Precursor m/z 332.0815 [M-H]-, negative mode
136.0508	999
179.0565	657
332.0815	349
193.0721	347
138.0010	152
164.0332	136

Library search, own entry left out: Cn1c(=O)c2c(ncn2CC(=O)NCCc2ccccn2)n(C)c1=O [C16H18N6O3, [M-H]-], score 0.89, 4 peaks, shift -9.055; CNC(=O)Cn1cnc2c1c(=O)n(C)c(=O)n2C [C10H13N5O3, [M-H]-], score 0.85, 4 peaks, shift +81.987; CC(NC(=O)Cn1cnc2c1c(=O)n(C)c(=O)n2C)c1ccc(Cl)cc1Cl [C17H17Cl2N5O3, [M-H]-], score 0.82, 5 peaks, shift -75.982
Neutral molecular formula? C14H15N5O3S
Can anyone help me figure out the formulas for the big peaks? 193.0721 C8H9N4O2-, 179.0565 C7H7N4O2-, 138.0010 C6H4NOS-
To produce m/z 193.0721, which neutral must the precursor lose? C6H5NOS
Enter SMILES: Cn1c(=O)c2c(ncn2CC(=O)NCc2ccsc2)n(C)c1=O
Instrument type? Orbitrap ID-X
Collision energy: merged NCE 20/30/60
